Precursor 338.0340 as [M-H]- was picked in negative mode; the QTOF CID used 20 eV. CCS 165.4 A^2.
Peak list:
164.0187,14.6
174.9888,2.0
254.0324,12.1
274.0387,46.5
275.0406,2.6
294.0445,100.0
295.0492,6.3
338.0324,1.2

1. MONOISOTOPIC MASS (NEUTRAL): 339.0411
2. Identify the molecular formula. C12H15F2NO4S2
3. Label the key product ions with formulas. 294.0445 C11H14F2NO2S2-, 164.0187 C5H7FNO2S-
4. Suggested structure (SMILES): Cc1cc(C)c(S(=O)(=O)N2CCC(F)(F)C(C(=O)O)C2)s1
5. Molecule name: 1-[(3,5-dimethylthiophen-2-yl)sulfonyl]-4,4-difluoropiperidine-3-carboxylic acid
